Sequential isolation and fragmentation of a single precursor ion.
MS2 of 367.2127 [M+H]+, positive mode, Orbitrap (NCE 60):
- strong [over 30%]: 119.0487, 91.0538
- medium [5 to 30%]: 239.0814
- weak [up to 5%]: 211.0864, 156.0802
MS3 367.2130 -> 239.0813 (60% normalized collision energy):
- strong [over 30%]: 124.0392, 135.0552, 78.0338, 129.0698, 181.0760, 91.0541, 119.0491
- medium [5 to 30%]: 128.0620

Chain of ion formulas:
C21H27N4O2+ -(C7H16N2)-> C14H11N2O2+
{"formula": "C21H26N4O2", "smiles": "CCNC(=O)c1ccc(NCc2cccc(C(=O)N3CCCCC3)c2)nc1"}
